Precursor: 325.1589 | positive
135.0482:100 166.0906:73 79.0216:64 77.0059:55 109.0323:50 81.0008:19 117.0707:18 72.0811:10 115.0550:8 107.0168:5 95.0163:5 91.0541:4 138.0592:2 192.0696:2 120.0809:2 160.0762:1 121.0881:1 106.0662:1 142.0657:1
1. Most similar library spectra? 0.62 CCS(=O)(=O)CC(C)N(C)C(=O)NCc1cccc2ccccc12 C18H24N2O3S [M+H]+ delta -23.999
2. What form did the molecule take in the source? [M+H]+
3. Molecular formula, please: C16H24N2O3S
4. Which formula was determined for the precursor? C16H25N2O3S+
5. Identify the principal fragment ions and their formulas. 166.0906 C6H16NO2S+; 135.0482 C5H11O2S+; 117.0707 C9H9+; 109.0323 C3H9O2S+; 81.0008 CH5O2S+; 79.0216 C2H7OS+; 77.0059 C2H5OS+; 72.0811 C4H10N+
6. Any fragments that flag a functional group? 91.0541 = benzyl/tropylium
7. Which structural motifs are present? sulfone; urea; benzene ring
8. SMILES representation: CCS(=O)(=O)CC(C)N(C)C(=O)NC1CC1c1ccccc1
9. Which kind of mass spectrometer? Bruker timsTOF Pro 2
10. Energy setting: 40 eV
11. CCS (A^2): 177.8
